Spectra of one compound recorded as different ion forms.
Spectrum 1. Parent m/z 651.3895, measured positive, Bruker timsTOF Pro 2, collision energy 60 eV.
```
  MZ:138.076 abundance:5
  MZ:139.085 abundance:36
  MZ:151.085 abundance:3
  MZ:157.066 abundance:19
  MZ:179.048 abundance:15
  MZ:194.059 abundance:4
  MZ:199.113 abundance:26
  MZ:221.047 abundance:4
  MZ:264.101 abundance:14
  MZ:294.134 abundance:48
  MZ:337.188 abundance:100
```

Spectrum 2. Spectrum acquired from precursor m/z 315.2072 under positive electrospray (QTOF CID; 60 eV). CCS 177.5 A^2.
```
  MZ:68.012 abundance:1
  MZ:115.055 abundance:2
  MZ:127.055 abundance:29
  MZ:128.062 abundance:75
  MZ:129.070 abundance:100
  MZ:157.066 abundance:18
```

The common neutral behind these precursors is 314.2001 from 651.3895 as [2M+Na]+; 314.1999 from 315.2072 as [M+H]+.
Formula	C19H26N2O2
Fragments	from the [M+H]+ precursor, 157.066 C11H9O+; 129.070 C10H9+; 128.062 C10H8+; 127.055 C10H7+
Smiles	CC(C)Oc1ccc2ccccc2c1CNC(=O)N(C)C(C)C
